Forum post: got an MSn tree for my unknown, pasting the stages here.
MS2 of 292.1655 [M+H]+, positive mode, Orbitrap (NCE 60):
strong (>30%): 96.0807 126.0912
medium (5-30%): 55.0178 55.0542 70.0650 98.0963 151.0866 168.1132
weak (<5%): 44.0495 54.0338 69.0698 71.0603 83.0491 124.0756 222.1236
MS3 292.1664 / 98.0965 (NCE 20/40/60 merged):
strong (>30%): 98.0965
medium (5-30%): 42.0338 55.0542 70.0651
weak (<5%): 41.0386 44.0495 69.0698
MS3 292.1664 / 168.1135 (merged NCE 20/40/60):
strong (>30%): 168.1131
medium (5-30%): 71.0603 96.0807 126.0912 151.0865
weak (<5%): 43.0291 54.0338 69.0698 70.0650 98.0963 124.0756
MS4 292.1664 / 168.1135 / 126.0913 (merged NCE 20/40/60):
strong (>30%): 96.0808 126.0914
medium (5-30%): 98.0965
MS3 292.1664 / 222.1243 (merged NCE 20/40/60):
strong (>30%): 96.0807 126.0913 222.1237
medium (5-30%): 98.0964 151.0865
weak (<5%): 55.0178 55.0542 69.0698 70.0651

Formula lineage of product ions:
C15H22N3O3+, minus C9H10N2O3 gives C6H12N+
C15H22N3O3+, minus C7H8O2 gives C8H14N3O+, minus CH2N2 gives C7H12NO+
C15H22N3O3+, minus C4H6O gives C11H16N3O2+
Empirical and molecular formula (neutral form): C15H21N3O3
Structure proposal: C1CC2COC(c3noc(C4CC45CCOC5)n3)CN2C1
